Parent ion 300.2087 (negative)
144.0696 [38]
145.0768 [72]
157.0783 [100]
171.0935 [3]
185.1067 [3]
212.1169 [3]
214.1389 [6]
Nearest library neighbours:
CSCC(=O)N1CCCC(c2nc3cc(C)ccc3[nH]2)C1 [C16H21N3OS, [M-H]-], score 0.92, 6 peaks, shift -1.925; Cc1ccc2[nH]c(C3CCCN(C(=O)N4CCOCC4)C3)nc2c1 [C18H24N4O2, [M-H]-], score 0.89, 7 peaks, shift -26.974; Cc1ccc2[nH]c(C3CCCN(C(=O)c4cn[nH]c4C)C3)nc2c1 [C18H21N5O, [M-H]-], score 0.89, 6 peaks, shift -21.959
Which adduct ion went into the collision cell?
[M-H]-
Q: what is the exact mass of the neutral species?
301.2154
What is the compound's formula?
C18H27N3O
Peak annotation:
157.0783 C10H9N2-; 145.0768 C9H9N2-; 144.0696 C9H8N2-
Annotation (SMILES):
C1CCN(CCC(C)(C)O)CC1c1nc2cc(C)ccc2[nH]1
Instrument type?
Bruker timsTOF Pro 2
Which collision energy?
60 eV
Collision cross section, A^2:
178.4
